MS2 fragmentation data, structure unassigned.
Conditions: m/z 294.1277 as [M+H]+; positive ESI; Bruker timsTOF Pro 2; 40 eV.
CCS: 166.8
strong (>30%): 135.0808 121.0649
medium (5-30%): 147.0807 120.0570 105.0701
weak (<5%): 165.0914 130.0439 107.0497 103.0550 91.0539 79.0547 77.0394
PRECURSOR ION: C14H20N3O2S+
FRAGMENTS: 135.0808 C9H11O+, 121.0649 C8H9O+, 105.0701 C8H9+
FORMULA: C14H19N3O2S
RDBE: 7
SMILES: CCc1nsc(NC(CCO)c2ccc(OC)cc2)n1
